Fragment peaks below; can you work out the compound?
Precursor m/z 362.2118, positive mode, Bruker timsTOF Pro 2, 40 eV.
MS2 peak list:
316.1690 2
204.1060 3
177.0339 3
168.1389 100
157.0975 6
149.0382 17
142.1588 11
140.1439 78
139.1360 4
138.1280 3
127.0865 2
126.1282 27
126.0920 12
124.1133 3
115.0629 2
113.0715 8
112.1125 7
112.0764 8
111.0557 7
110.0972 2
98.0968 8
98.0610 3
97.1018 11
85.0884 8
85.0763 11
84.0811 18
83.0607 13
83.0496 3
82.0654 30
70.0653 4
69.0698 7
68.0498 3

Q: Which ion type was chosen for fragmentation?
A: [M+H]+
Q: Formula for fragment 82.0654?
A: C5H8N+
Q: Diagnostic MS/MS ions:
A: 84.0811 = tetrahydropyridinium (piperidine type)
Q: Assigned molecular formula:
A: C16H31N3O4S
Q: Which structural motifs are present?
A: sulfonamide; carbamate; piperidine; piperazine
Q: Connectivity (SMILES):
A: CCOC(=O)N1CCN(S(=O)(=O)N2CCC(C(C)(C)C)CC2)CC1
